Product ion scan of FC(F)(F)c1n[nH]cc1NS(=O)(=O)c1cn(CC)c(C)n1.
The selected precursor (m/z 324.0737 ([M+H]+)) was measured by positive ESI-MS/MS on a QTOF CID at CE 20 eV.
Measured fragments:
big peaks (>30%): 173.038 [C6H9N2O2S+]; 324.074 [C10H13F3N5O2S+]
mid-size peaks (5-30%): 191.049; 304.067 [C10H12F2N5O2S+]
small peaks (<5%): 217.096
CCS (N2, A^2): 163.3
